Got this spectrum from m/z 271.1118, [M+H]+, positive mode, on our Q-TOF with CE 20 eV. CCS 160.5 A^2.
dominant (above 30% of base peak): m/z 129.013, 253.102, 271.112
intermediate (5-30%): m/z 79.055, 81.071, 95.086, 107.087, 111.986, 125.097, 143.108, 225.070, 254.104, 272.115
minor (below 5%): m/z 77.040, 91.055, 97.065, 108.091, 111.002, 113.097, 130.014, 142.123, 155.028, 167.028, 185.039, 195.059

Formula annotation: C12H18N2O3S. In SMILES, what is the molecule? O=C(NC(CCO)C1CCOCC1)c1cscn1.
